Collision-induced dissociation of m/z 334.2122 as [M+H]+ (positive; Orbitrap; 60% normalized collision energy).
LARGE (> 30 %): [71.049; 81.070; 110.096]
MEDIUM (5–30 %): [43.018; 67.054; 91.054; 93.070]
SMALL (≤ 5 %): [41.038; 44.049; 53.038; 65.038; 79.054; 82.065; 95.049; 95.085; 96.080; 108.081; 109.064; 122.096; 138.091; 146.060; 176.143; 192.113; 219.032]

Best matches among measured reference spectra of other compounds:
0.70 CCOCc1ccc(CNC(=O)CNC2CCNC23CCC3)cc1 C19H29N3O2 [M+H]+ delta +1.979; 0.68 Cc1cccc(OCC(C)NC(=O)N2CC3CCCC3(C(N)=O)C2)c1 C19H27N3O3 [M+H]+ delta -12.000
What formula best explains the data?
C18H27N3O3
Molecular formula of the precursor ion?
C18H28N3O3+
MS2 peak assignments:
110.096 C7H12N+; 81.070 C6H9+; 71.049 C4H7O+
Give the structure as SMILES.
CC(C)c1noc(C23CCCC2CN(CC2(CC(=O)O)CC2)C3)n1
